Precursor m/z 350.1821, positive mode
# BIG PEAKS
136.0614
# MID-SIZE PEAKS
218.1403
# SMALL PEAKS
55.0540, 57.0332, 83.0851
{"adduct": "[M+H]+", "neutral_mass": "349.1750", "formula": "C16H23N5O4", "precursor_ion": "C16H24N5O4+", "fragments": "218.1403 C11H16N5+; 136.0614 C5H6N5+; 55.0540 C4H7+", "class": "Nucleosides, nucleotides, and analogues / Purine nucleosides", "smiles": "OCC1OC(n2cnc3c(NC4CCCCC4)ncnc32)C(O)C1O", "name": "N6-Cyclohexyladenosine", "instrument": "Orbitrap ID-X", "collision_energy": "NCE 60"}
